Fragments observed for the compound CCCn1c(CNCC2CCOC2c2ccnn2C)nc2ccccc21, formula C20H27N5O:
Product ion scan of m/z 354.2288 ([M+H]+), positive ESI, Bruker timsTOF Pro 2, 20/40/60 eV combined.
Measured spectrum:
strong [above 30% of base peak]	173.1083 [C11H13N2+], 202.1349 [C12H16N3+], 354.2295 [C20H28N5O+]
medium [5-30%]	119.0611 [C7H7N2+], 131.0610 [C8H7N2+], 145.0769 [C9H9N2+], 151.0877 [C8H11N2O+], 158.0843 [C10H10N2+], 161.1080 [C10H13N2+]
weak [below 5%]	92.0500 [C6H6N+], 95.0606 [C5H7N2+], 117.0578 [C8H7N+], 153.1030 [C8H13N2O+], 157.0769 [C10H9N2+]
Ion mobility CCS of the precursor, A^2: 183.1
